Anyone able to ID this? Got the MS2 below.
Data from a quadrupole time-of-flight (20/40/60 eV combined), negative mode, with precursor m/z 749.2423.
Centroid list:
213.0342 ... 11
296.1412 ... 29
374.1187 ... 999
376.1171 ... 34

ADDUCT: [2M-H]-
FORMULA: C18H21N3O4S
SMILES: CS(=O)(=O)Nc1cccc(C(=O)N2CCN(c3ccccc3O)CC2)c1
